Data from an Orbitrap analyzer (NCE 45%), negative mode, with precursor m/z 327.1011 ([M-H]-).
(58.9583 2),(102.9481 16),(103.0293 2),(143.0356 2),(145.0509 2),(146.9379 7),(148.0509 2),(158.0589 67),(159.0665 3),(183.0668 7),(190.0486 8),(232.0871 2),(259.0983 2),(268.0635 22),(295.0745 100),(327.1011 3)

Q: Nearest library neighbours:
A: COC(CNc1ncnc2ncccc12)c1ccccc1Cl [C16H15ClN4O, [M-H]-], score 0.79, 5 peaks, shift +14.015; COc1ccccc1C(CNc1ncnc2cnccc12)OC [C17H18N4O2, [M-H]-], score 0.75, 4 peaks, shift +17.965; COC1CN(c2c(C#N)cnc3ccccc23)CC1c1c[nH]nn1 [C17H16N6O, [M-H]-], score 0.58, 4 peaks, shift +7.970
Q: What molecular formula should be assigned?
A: C17H17ClN4O
Q: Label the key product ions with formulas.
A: 295.0745 C16H12ClN4-; 268.0635 C15H11ClN3-; 183.0668 C10H7N4-; 159.0665 C8H7N4-; 158.0589 C8H6N4-
Q: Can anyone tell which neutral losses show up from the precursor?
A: CH4O (methanol) to 295.0745
Q: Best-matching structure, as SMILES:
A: Clc1cccc(C(C)(CNc2ncnc3cnccc23)OC)c1
Q: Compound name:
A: N-[2-(3-Chlorophenyl)-2-methoxypropyl]pyrido[3,4-d]pyrimidin-4-amine
